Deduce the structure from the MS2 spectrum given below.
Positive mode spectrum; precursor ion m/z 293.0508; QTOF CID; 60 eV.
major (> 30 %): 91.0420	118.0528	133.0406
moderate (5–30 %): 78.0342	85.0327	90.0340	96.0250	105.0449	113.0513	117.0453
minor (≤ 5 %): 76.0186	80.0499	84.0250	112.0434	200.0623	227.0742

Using [M+H]+, the arithmetic 293.0508 - 1.0073 gives 292.0435 Da for M.
Filtering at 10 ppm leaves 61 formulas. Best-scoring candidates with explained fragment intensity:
C12H9FN4O2S +1.7 ppm, 100%
C9H10F2N4O3S -2.2 ppm, 100%
C11H11ClF2N2O3 +3.1 ppm, 100%
Candidates C12H9FN4O2S and C9H10F2N4O3S share identical fragment coverage; final call C12H9FN4O2S (+1.7 ppm, RDBE 10).
Explaining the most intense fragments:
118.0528 C7H6N2+, loss of C5H4FN2O2S
117.0453 C7H5N2+, loss of C5H5FN2O2S
113.0513 C5H6FN2+, loss of C7H4N2O2S
96.0250 C5H3FN+, loss of C7H7N3O2S
80.0499 C5H6N+, loss of C7H4FN3O2S
78.0342 C5H4N+, loss of C7H6FN3O2S
The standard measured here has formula C12H9FN4O2S and structure O=S(=O)(Nc1ccc(F)cn1)c1c[nH]c2ncccc12.
